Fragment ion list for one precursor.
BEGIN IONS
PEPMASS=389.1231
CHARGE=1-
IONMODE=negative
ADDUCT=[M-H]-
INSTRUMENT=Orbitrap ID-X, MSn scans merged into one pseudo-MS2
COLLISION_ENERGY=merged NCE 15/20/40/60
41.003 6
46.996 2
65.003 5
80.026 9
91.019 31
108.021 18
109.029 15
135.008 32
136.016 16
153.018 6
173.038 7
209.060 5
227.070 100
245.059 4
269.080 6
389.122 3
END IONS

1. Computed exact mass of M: 390.1315
2. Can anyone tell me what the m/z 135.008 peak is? C7H3O3-
3. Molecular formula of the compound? C20H22O8
4. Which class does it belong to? Stilbenes
5. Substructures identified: ketone; phenol; alcohol; glycoside; benzene ring
6. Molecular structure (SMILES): O=C(Cc1ccccc1)c1ccc(OC2OC(CO)C(O)C(O)C2O)cc1O
